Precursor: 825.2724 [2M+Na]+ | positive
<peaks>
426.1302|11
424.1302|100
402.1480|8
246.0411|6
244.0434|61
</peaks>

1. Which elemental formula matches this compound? C20H23N3O4S
2. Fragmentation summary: 424.1302 C20H23N3NaO4S+
3. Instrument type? Bruker timsTOF Pro 2
4. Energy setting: 40 eV
5. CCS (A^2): 279.7
